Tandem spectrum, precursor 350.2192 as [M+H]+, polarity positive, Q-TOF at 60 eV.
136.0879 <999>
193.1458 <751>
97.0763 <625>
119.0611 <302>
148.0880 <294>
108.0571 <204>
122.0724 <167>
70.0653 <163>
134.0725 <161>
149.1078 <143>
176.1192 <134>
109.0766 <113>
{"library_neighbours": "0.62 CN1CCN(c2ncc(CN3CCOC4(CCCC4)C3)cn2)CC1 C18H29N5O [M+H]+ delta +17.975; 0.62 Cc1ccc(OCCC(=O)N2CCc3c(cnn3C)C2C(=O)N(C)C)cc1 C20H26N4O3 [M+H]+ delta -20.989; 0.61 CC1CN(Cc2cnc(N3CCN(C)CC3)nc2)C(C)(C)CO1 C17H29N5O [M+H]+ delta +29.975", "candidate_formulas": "C17H27N5O3 (+1.5 ppm), C16H32ClN3O3 (-3.7 ppm), C11H28N9O2P (+4.5 ppm); 19 CHNOPSFCl formulas within 10 ppm", "formula": "C17H27N5O3", "fragments": "193.1458 C10H17N4+, 148.0880 C8H10N3+, 136.0879 C7H10N3+, 122.0724 C6H8N3+, 119.0611 C7H7N2+, 108.0571 C5H6N3+, 97.0763 C5H9N2+, 70.0653 C4H8N+", "groups": "amide; tertiary amine; carbamate; pyridine; piperazine", "smiles": "CN1CCN(c2ccc(NC(=O)CNC(=O)OC(C)(C)C)nc2)CC1"}
